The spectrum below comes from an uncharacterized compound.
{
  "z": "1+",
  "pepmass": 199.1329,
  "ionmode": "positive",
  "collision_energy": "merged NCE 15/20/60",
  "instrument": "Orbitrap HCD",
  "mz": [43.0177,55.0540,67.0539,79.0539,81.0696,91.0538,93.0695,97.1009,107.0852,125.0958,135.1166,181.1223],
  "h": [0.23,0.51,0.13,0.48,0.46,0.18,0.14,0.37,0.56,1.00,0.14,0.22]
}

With [M+H-H2O]+ as the ion type, we get M = 199.1329 + 17.0033 = 216.1362.
At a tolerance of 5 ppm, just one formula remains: C11H20O4, with +0.1 ppm error and an RDBE of 2.
Here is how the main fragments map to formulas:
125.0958 C8H13O+, loss of C3H6O2
107.0852 C8H11+, loss of C3H8O3
81.0696 C6H9+, loss of C5H10O3
79.0539 C6H7+, loss of C5H12O3
55.0540 C4H7+, loss of C7H12O3
Suggested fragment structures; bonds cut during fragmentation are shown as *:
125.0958 *C(CC)CC1CCC(*)O1
55.0540 *CC(*)CC
Everything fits Homononactinic acid, C11H20O4, SMILES CCC(O)CC1CCC(C(C)C(=O)O)O1.
